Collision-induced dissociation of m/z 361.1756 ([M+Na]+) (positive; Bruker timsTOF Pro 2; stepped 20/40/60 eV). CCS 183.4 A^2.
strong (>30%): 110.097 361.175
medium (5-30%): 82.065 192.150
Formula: C18H22N6O
Name: 2-[5-({2-[(4-methyl-1H-pyrazol-1-yl)methyl]piperidin-1-yl}methyl)-1,2,4-oxadiazol-3-yl]pyridine
Smiles: Cc1cnn(CC2CCCCN2Cc2nc(-c3ccccn3)no2)c1
